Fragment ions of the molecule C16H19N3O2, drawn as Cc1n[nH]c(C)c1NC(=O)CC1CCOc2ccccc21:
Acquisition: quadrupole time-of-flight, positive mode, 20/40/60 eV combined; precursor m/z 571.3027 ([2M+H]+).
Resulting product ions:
105.0705 3
112.0892 14
133.0653 21
286.1554 100
Ion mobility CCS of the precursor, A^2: 233.2
